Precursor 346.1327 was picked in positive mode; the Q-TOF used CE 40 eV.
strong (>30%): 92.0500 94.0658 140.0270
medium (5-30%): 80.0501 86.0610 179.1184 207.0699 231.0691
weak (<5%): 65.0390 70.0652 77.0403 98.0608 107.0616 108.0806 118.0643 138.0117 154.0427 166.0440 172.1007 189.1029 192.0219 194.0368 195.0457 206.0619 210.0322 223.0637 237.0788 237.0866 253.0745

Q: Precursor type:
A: [M+H]+
Q: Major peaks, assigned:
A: 140.0270 C7H7ClN+; 94.0658 C6H8N+; 92.0500 C6H6N+
Q: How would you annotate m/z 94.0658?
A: C6H8N+
Q: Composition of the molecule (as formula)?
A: C18H20ClN3O2
Q: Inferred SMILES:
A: O=C1C(N(CCO)Cc2cccnc2)CCN1c1ccccc1Cl
Q: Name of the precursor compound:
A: 1-(2-chlorophenyl)-3-[(2-hydroxyethyl)[(pyridin-3-yl)methyl]amino]pyrrolidin-2-one
